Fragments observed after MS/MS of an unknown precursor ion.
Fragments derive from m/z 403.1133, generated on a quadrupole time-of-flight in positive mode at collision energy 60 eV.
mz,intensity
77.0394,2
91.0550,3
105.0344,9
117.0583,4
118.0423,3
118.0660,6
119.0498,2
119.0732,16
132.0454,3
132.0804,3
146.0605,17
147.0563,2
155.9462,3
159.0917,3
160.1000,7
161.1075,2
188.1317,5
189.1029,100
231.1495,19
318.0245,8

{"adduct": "[M+H]+", "formula": "C19H23BrN4O", "smiles": "CC(C)N1CCN(c2ccc(C(=O)Nc3cncc(Br)c3)cc2)CC1"}
